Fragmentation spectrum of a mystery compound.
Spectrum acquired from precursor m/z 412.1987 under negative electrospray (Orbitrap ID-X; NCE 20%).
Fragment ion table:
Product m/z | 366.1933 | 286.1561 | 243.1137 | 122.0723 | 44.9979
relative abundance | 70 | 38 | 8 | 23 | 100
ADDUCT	[M+HCOO]-
FORMULA	C20H25N5O2
SMILES	O=C(NCc1ccc(C(=O)N2CCCCC2)cc1)N1CCn2cncc2C1
